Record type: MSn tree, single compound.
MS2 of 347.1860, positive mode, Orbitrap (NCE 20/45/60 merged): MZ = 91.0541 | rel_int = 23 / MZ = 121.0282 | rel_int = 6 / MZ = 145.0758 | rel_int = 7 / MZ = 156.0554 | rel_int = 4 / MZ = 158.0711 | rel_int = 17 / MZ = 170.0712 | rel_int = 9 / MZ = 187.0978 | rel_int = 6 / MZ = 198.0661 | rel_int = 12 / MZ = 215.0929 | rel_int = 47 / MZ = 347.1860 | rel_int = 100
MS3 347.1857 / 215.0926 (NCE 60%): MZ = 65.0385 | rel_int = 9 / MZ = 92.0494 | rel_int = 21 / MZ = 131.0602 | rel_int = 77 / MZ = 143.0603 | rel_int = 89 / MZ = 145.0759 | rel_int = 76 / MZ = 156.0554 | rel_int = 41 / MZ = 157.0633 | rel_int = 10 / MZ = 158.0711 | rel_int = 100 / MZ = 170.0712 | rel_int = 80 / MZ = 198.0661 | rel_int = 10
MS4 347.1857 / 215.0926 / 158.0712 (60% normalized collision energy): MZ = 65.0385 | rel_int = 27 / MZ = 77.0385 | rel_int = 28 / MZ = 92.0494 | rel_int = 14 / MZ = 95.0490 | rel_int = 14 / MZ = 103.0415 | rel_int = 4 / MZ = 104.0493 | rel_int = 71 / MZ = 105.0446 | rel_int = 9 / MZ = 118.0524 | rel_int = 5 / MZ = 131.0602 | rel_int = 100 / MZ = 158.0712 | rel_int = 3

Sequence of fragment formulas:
C21H23N4O+, minus C10H12 gives C11H11N4O+, minus C2H3NO gives C9H8N3+
1. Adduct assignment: [M+H]+
2. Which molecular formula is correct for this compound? C21H22N4O
3. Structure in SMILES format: CC(CCc1ccccc1)N1CC(O)=C(c2nc3ccccc3[nH]2)C1=N
